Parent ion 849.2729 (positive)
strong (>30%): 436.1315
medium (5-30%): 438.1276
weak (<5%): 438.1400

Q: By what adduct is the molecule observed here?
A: [2M+Na]+
Q: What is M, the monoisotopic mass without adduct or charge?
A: 413.1409
Q: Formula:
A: C21H23N3O4S
Q: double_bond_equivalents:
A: 12
Q: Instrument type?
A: Bruker timsTOF Pro 2
Q: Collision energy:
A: 40 eV
Q: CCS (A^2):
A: 283.1
